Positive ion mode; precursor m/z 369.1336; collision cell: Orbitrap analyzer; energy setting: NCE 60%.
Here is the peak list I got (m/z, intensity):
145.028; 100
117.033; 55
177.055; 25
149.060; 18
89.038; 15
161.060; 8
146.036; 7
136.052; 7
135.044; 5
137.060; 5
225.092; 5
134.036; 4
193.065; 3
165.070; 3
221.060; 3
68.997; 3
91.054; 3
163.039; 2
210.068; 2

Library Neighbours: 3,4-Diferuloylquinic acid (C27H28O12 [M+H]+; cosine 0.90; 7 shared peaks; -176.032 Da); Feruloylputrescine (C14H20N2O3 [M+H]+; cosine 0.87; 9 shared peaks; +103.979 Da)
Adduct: [M+H]+
Formula: C21H20O6
Precursor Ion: C21H21O6+
Fragments: 177.055 C10H9O3+, 161.060 C10H9O2+, 149.060 C9H9O2+, 146.036 C9H6O2+, 145.028 C9H5O2+, 136.052 C8H8O2+, 117.033 C8H5O+, 89.038 C7H5+
Np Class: Shikimates and Phenylpropanoids > Diarylheptanoids > Linear diarylheptanoids
Smiles: COc1cc(C=CC(=O)CC(=O)C=Cc2ccc(O)c(OC)c2)ccc1O
Name: curcumin
Main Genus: Curcuma
